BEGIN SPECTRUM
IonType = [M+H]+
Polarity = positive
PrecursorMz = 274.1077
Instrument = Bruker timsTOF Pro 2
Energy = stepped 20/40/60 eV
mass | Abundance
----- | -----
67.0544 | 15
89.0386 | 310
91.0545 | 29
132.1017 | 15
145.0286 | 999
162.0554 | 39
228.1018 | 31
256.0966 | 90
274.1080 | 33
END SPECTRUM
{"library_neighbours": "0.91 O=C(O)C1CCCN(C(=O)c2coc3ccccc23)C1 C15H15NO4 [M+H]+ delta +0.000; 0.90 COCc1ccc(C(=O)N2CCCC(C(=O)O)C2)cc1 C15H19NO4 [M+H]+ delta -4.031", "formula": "C15H15NO4", "rdbe": "9", "groups": "carboxylic acid, amide, benzene ring, furan", "smiles": "O=C(NC1CCC(C(=O)O)C1)c1cc2ccccc2o1"}
